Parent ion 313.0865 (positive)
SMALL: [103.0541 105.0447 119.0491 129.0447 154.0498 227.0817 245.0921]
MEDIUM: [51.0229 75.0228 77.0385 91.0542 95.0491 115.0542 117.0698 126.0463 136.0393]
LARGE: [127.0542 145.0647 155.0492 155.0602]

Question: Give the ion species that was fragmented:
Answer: [M+H]+
Question: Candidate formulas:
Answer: C10H17FN2O6S (+0.3 ppm), C14H12N6OS (-0.3 ppm), C9H16N2O10 (-4.1 ppm); 34 CHNOPSFCl formulas within 5 ppm
Question: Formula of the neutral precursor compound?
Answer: C14H12N6OS
Question: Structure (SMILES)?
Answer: Cn1nnc(NC(=S)NC(=O)c2ccc3ccccc3c2)n1
Question: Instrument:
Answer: Orbitrap ID-X, MSn scans merged into one pseudo-MS2
Question: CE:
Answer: NCE 15/20/40/60 merged
